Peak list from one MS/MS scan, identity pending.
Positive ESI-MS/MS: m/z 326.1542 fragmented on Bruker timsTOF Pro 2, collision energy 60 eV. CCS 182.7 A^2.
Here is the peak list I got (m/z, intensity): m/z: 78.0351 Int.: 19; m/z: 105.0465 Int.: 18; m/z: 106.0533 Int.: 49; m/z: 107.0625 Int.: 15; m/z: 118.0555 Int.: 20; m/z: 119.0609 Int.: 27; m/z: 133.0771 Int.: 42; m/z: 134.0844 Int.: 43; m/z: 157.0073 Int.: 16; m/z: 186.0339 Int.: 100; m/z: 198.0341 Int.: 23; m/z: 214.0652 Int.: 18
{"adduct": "[M+H]+", "neutral_mass": "325.1460", "precursor_ion": "C15H24N3O3S+", "fragments": "214.0652 C8H12N3O2S+, 157.0073 C5H5N2O2S+, 134.0844 C8H10N2+, 133.0771 C8H9N2+, 119.0609 C7H7N2+, 106.0533 C6H6N2+, 78.0351 C5H4N+", "formula": "C15H23N3O3S", "rdbe": "6", "groups": "aniline nitrogen, sulfonamide, pyridine", "smiles": "CC1CN(c2ccc(S(=O)(=O)NCC3CC3)cn2)CCCO1"}
